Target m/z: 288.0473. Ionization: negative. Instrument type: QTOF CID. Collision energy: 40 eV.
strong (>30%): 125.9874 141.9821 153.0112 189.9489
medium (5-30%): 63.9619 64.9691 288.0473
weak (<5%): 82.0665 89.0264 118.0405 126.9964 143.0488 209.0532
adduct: [M-H]-
formula: C12H16ClNO3S
smiles: COc1cc(S(=O)(=O)NC2CCCC2)ccc1Cl
